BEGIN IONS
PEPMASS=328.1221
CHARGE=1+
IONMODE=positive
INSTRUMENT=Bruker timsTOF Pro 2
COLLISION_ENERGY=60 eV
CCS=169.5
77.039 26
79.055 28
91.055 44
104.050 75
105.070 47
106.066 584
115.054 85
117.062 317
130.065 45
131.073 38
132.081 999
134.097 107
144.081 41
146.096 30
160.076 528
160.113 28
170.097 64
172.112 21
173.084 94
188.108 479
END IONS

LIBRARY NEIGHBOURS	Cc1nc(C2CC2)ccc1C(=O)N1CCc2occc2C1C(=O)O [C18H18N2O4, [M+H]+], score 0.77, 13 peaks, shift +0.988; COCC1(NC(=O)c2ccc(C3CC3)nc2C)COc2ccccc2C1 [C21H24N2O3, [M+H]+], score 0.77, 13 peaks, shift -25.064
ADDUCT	[M+H]+
FORMULA	C15H21NO5S
SMILES	C1Cc2ccccc2N(C(=O)C(C)S(=O)(=O)CC(O)CO)C1
